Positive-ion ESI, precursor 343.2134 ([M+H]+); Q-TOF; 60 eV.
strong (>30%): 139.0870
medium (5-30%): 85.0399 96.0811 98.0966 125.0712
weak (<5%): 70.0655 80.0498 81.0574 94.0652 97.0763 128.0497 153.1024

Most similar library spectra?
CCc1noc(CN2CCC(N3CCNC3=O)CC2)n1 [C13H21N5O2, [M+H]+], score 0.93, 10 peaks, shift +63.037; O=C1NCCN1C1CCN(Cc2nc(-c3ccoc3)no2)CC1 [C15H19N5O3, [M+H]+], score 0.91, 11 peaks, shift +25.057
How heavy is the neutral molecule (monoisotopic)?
342.2056
Formula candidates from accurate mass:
C10H28FN8O2P (+1.3 ppm), C19H26N4O2 (+1.6 ppm), C13H28F2N4O4 (-5.1 ppm), C12H23FN10O (+6.1 ppm), C15H32ClFN2O3 (-7.1 ppm); 33 CHNOPSFCl formulas within 10 ppm
State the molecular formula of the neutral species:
C19H26N4O2
Top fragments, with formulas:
139.0870 C7H11N2O+, 125.0712 C6H9N2O+, 98.0966 C6H12N+, 96.0811 C6H10N+, 85.0399 C3H5N2O+
Top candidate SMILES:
O=C(CCN1CCC(N2CCNC2=O)CC1)N1CCc2ccccc21
